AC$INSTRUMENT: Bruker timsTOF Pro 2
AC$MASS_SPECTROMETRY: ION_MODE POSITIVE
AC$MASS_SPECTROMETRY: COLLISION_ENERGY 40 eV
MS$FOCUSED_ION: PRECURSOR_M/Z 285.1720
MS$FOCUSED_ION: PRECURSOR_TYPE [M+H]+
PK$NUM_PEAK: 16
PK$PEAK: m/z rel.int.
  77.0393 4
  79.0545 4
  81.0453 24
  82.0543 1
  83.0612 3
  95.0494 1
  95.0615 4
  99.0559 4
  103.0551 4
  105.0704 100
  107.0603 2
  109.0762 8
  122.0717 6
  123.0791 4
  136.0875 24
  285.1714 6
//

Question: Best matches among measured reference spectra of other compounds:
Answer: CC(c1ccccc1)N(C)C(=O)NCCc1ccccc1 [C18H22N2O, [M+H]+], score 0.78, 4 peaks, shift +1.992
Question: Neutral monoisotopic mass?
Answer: 284.1637
Question: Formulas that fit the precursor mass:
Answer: C15H25ClN2O (-2.9 ppm), C16H20N4O (+3.6 ppm), C12H26ClFN2O2 (-6.9 ppm), C13H24N4OS (-8.3 ppm); 16 CHNOPSFCl formulas within 10 ppm
Question: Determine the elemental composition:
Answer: C16H20N4O
Question: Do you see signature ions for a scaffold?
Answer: 77.0393 = phenyl
Question: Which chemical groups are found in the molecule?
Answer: amide, tertiary amine, benzene ring, imidazole
Question: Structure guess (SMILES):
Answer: Cc1cccc(CNC(=O)CN2CCn3cncc3C2)c1
